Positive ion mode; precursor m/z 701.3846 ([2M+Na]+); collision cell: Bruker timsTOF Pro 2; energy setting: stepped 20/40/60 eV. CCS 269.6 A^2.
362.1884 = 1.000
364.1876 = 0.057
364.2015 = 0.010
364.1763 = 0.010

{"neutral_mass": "339.1980", "formula": "C17H29N3O2S"}
